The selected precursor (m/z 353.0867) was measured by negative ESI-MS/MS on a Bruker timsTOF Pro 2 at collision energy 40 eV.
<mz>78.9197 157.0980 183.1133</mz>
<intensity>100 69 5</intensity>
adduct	[M-H]-
neutral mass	354.0943
formula	C16H23BrN2O2
groups	amide, benzene ring, aryl bromide
smiles	CC(Cc1ccc(Br)cc1)NC(=O)CNC(=O)C(C)(C)C
